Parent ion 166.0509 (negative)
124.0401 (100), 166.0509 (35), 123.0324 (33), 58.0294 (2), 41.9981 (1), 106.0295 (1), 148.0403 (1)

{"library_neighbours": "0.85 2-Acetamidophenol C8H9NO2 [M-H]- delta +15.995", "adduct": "[M-H]-", "neutral_mass": "167.0582", "formula": "C8H9NO3", "fragments": "124.0401 C6H6NO2-; 123.0324 C6H5NO2-", "class": "Anilides", "smiles": "CC(=O)Nc1ccc(O)c(O)c1", "name": "3-Hydroxyacetaminophen", "instrument": "Orbitrap ID-X", "collision_energy": "NCE 30%"}
